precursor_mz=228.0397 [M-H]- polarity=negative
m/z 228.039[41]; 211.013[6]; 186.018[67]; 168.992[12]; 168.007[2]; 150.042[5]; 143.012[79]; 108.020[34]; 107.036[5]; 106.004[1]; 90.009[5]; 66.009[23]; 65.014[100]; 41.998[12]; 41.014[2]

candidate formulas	C5H12ClN3O5 (+1.9 ppm), C6H16ClN3S2 (-1.9 ppm), C6H8ClN7O (-4.0 ppm), C7H3N9O (+4.0 ppm); 9 CHNOPSFCl formulas within 5 ppm
formula	C6H8ClN7O
diagnostic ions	41.998 = cyanate
class	Diazines / Pyrazines
groups	guanidine; aryl chloride
name	Amiloride
smiles	NC(N)=NC(=O)c1nc(Cl)c(N)nc1N
instrument	Orbitrap ID-X
collision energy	stepped or merged NCE 20/30/60
